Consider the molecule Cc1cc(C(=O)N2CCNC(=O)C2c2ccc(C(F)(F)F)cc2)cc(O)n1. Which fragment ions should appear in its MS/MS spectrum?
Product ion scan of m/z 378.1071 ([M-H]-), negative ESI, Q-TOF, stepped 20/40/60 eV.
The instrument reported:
80.0511(2) C5H6N-
107.0382(2) C6H5NO-
108.0460(12) C6H6NO-
164.0716(2) C9H10NO2-
231.0656(7)
308.0783(6) C15H11F3N2O2-
309.0866(11) C15H12F3N2O2-
315.0956(7) C17H13F2N2O2-
335.1011(11) C17H14F3N2O2-
340.0919(9)
358.1017(33) C18H14F2N3O3-
378.1081(100) C18H15F3N3O3-
Ion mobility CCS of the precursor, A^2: 192.1
